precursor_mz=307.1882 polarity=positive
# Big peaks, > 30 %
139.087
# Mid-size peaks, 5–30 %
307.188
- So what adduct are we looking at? [M+H]+
- Candidate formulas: C14H22N6O2 (+1.6 ppm), C12H27N4O3P (-3.8 ppm), C9H23ClN10 (+4.4 ppm), C11H26N6O2S (-9.4 ppm); 19 CHNOPSFCl formulas within 10 ppm
- Provide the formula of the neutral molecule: C14H22N6O2
- Main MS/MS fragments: 139.087 C7H11N2O+
- Which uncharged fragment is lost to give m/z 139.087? C7H12N4O
- Proposed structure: COCCn1cc(CN2CC(OC)C(c3c[nH]nn3)C2)cn1
- MS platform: Bruker timsTOF Pro 2
- CE: 20 eV
- Collision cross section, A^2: 174.0
